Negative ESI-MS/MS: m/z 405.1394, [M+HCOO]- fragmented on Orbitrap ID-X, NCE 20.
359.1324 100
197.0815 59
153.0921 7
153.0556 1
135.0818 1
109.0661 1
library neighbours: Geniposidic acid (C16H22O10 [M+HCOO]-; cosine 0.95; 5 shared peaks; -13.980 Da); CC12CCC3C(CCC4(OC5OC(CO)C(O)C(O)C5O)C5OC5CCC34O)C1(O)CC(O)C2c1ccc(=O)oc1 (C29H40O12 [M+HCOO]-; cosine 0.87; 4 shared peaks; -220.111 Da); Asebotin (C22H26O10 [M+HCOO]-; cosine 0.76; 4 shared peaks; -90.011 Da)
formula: C16H24O9
precursor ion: C17H25O11-
fragments: 359.1324 C16H23O9-; 197.0815 C10H13O4-; 153.0921 C9H13O2-
class: Terpene glycosides
smiles: C12CCC(C)C1C(OC1OC(CO)C(O)C(O)C1O)OC=C2C(=O)O
reported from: Argylia radiata, Nepeta cataria and others
